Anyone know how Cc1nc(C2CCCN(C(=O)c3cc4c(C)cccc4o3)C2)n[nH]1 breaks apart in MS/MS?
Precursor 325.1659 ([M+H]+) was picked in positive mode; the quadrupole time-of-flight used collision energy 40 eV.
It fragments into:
above 30% of base peak: m/z 159.045
5-30%: m/z 103.055, 148.088, 150.103, 176.083, 193.109
below 5%: m/z 136.088
